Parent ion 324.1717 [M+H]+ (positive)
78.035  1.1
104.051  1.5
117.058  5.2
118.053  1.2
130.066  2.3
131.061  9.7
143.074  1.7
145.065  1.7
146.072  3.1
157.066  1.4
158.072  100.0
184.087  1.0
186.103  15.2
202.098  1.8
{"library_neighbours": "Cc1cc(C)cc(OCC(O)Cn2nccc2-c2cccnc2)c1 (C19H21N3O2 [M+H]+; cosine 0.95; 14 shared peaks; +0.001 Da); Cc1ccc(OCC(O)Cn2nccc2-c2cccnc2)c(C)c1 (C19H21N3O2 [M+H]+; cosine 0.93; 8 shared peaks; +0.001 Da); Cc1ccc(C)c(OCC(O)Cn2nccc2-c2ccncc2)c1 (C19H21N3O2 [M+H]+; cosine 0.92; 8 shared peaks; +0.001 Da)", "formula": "C19H21N3O2", "rdbe": "11", "groups": "alcohol, benzene ring, pyridine, pyrazole", "smiles": "CCc1cccc(OCC(O)Cn2nccc2-c2cccnc2)c1", "instrument": "Bruker timsTOF Pro 2", "collision_energy": "60 eV", "ccs": "171.5"}
